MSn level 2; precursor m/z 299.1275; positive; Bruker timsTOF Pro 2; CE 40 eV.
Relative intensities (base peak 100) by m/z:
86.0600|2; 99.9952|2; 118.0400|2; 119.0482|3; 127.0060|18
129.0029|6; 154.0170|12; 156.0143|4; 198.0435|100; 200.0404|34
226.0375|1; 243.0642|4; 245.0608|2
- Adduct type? [M+H]+
- Best-fit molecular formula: C13H19ClN4O2
- Molecular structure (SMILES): C1CN(c2ncc(Cl)c(C(=O)NC(C)(C)C)n2)CCO1
- Name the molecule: N-tert-butyl-5-chloro-2-(morpholin-4-yl)pyrimidine-4-carboxamide
